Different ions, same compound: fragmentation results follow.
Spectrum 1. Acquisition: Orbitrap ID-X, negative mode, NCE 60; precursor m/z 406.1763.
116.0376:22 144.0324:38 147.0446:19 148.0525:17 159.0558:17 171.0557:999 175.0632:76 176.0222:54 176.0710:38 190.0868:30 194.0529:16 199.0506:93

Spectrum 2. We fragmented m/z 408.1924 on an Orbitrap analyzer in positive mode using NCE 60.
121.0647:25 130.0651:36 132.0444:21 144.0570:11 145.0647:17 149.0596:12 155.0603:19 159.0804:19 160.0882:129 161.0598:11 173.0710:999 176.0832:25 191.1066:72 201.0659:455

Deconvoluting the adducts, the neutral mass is 407.1836 from 406.1763 as [M-H]-; 407.1851 from 408.1924 as [M+H]+.
{"formula": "C23H25N3O4", "fragments": "from the [M-H]- precursor, 199.0506 C11H7N2O2-, 176.0710 C10H10NO2-, 175.0632 C10H9NO2-, 171.0557 C10H7N2O-, 144.0324 C8H4N2O-", "smiles": "COc1ccc(C2CCCN2C(=O)CCc2nc(=O)c3ccccc3[nH]2)cc1OC"}
